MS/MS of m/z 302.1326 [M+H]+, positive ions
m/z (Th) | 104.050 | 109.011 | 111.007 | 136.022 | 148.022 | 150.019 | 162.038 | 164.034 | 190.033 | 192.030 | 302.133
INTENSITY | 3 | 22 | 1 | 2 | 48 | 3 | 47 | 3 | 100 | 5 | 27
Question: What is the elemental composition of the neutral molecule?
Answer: C16H19N3OS
Question: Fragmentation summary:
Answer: 190.033 C10H8NOS+; 162.038 C9H8NS+; 148.022 C8H6NS+
Question: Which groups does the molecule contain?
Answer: amide, nitrile, benzene ring, thiazole
Question: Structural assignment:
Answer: CC(C)N(CCC#N)C(=O)CCc1nc2ccccc2s1
Question: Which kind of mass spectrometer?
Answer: Bruker timsTOF Pro 2
Question: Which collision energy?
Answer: 20/40/60 eV combined
Question: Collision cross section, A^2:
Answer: 166.4
